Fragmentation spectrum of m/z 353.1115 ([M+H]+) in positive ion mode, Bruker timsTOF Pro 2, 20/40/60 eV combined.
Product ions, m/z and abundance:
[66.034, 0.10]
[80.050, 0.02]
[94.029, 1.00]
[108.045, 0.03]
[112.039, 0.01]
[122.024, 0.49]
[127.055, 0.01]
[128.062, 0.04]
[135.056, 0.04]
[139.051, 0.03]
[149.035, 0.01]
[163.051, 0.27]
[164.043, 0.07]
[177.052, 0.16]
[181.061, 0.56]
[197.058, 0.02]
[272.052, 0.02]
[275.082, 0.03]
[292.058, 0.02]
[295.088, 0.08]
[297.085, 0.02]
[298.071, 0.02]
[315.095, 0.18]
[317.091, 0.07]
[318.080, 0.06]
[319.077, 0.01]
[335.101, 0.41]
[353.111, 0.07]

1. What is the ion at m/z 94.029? C5H4NO+
2. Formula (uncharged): C17H15F3N2O3
3. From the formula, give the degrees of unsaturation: 10
4. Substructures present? amide, alcohol, benzene ring, pyridine, pyrrolidine, trifluoromethyl
5. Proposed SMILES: O=C(c1cccc(=O)[nH]1)N1CC(O)CC1c1cccc(C(F)(F)F)c1
